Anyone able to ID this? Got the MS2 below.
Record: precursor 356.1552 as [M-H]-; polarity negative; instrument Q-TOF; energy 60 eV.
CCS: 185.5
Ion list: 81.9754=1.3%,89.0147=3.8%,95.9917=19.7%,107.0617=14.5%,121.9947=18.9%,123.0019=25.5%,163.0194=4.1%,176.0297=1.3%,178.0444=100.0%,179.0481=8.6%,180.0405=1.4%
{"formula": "C18H23N5OS", "smiles": "CCc1nc(NCC2CCOC2c2ccnn2CC)c2ccsc2n1"}
